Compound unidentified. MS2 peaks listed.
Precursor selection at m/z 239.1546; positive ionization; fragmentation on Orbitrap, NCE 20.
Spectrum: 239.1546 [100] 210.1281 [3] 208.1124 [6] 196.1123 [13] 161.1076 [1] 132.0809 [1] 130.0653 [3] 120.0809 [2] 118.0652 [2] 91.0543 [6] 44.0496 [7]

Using [M+H]+, the arithmetic 239.1546 - 1.0073 gives 238.1473 Da for M.
Entry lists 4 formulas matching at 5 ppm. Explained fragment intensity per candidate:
C16H18N2 +1.4 ppm, 100%
C6H16F2N8 +3.0 ppm, 100%
C13H19FN2O -3.4 ppm, 43%
Rather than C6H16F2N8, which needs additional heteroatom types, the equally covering C16H18N2 is selected (+1.4 ppm, RDBE 9).
Fragment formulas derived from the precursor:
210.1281 C15H16N+, loss of CH3N
208.1124 C15H14N+, loss of methylamine (CH5N)
196.1123 C14H14N+, loss of C2H5N
130.0653 C9H8N+, loss of C7H11N
91.0543 C7H7+, loss of C9H12N2; benzyl/tropylium
44.0496 C2H6N+, loss of C14H13N
Parts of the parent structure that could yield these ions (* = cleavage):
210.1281 *Cc1c(N)cccc1C(C*)c1ccccc1
130.0653 *C(CN(*)C)c1ccccc1
91.0543 *C(*)c1ccccc1
Identification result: Nomifensine (C16H18N2) with SMILES CN1Cc2c(N)cccc2C(c2ccccc2)C1.
